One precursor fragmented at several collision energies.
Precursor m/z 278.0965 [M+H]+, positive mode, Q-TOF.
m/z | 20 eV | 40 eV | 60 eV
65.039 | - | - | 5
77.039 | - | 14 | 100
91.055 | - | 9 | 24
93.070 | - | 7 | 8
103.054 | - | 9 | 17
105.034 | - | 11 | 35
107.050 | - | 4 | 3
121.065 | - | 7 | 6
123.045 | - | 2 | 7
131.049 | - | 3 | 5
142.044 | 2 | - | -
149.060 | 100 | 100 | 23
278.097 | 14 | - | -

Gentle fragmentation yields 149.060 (C9H9O2+) as the main ion, while stronger fragmentation makes 77.039 (C6H5+) the main ion.
fragments	149.060 C9H9O2+; 105.034 C7H5O+; 103.054 C8H7+; 91.055 C7H7+; 77.039 C6H5+
formula	C13H15N3O2S
smiles	CCc1nsc(NCc2cccc3c2OCCO3)n1
